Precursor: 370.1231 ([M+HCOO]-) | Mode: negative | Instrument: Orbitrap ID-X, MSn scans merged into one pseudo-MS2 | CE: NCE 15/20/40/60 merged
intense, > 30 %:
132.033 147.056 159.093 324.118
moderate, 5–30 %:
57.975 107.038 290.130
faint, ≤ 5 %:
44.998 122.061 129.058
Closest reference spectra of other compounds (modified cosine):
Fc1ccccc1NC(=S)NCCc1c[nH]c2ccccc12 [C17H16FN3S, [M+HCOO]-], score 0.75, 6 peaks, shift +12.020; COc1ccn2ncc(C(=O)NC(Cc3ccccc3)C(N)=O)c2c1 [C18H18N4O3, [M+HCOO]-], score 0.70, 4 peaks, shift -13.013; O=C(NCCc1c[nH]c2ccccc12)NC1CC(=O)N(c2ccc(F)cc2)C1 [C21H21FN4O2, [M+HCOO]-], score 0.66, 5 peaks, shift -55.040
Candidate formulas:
C18H19N3OS (0.0 ppm), C12H18F3N3O4 (-0.1 ppm), C8H17F2N9OS (+1.3 ppm), C13H14F3N7 (-4.2 ppm); 21 CHNOPSFCl formulas within 5 ppm
Which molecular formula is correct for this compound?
C18H19N3OS
From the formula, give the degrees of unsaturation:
11
List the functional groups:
methoxy; aniline nitrogen; benzene ring; indole
Molecular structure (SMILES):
C(CNC(=S)Nc1ccc(OC)cc1)c1c[nH]c2ccccc12
